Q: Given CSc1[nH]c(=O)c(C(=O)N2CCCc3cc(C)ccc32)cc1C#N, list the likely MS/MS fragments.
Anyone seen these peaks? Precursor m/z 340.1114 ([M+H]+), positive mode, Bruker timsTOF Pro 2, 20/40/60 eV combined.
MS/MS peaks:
LARGE (over 30%) | 145.004 [C7HN2O2+], 148.113 [C10H14N+], 193.007 [C8H5N2O2S+]
MEDIUM (5 to 30%) | 89.014 [C5HN2+], 117.009 [C6HN2O+], 120.082 [C8H10N+], 125.017 [C5H5N2S+], 195.004, 340.112 [C18H18N3O2S+]
SMALL (up to 5%) | 110.007 [C5H4NS+], 146.097 [C10H12N+], 147.105 [C10H13N+]
CCS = 178.2
